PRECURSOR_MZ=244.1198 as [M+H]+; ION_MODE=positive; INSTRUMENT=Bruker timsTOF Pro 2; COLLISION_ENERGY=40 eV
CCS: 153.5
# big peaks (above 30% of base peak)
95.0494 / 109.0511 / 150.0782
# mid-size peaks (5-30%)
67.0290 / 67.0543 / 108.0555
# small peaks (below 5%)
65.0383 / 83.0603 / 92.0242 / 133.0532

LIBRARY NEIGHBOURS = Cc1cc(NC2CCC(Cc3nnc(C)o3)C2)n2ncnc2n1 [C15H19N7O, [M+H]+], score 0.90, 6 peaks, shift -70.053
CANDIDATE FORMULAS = C12H13N5O (+2.1 ppm), C9H14FN5O2 (-2.6 ppm), C11H17NO5 (+7.6 ppm); 11 CHNOPSFCl formulas within 10 ppm
FORMULA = C12H13N5O
FRAGMENTS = 150.0782 C6H8N5+, 95.0494 C6H7O+, 67.0543 C5H7+, 65.0383 C5H5+
GROUPS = furan, pyrimidine
SMILES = c1(C)cc(NC(C)c2ccco2)n2ncnc2n1
